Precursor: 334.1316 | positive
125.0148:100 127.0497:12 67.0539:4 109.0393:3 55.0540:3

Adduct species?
[M+H]+
Chemical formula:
C17H20ClN3O2
What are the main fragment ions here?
125.0148 C7H6Cl+; 109.0393 C5H5N2O+; 67.0539 C5H7+
Tentative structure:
Cc1cc(C(=O)NCc2ccccc2Cl)n(C2CCOCC2)n1
Instrument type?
Orbitrap ID-X
CE:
NCE 60%
